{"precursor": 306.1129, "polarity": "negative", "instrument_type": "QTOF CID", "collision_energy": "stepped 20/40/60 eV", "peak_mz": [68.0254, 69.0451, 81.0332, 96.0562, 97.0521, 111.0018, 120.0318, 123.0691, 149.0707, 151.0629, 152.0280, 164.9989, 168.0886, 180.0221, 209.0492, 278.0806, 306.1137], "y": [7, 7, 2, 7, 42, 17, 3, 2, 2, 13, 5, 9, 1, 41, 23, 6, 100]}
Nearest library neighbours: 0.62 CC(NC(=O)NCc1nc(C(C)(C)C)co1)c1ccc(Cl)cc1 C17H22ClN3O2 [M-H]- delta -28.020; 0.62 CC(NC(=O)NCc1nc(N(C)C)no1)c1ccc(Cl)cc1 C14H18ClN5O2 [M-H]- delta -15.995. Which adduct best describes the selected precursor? [M-H]-. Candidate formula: C14H18ClN5O. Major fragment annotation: 209.0492 C10H10ClN2O-; 180.0221 C9H7ClNO-; 97.0521 C3H5N4-. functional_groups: urea, benzene ring, aryl chloride. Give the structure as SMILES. CCn1ncnc1CNC(=O)NC(C)c1ccc(Cl)cc1.
